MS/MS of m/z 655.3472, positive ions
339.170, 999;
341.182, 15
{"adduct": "[2M+Na]+", "formula": "C18H24N2O3", "rdbe": "8", "instrument": "Bruker timsTOF Pro 2", "collision_energy": "40 eV", "ccs": "268.1"}
